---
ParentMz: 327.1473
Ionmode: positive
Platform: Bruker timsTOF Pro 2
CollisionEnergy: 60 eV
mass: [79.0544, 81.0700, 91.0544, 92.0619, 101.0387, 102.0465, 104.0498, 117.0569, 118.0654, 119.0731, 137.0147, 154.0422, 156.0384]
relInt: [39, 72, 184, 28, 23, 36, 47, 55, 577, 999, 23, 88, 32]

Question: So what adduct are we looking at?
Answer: [M+H]+
Question: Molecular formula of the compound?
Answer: C16H23ClN2O3
Question: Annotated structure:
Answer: COC(CNC(=O)NC1CCC(O)CC1)c1ccc(Cl)cc1
